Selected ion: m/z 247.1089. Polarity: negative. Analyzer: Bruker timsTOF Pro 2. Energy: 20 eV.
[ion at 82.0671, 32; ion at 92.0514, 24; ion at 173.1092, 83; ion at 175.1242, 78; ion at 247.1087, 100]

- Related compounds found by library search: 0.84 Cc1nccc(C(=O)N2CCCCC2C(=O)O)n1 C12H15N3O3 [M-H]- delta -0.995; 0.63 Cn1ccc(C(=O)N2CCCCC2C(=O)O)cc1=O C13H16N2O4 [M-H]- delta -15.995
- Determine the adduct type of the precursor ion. [M-H]-
- Possible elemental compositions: C13H16N2O3 (+0.3 ppm), C11H18F2N2S (+1.2 ppm), C8H16F4N2O2 (+5.6 ppm), C12H21ClO3 (-7.0 ppm), C13H19ClF2 (+7.4 ppm); 10 CHNOPSFCl formulas within 10 ppm
- What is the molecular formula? C13H16N2O3
- Which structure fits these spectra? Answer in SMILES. Cc1cccc(C(=O)N2CCCCC2C(=O)O)n1
